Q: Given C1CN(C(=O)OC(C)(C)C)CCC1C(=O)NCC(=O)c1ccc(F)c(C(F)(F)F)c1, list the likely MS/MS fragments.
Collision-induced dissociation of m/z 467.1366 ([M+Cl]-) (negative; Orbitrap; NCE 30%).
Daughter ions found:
220.0385 53
331.1070 116
431.1601 999
